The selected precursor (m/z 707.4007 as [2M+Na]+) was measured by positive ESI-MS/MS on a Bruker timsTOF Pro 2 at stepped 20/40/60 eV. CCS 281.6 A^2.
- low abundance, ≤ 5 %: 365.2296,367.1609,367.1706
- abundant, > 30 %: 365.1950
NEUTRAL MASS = 342.2056
FORMULA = C19H26N4O2
FRAGMENTS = 365.1950 C19H26N4NaO2+
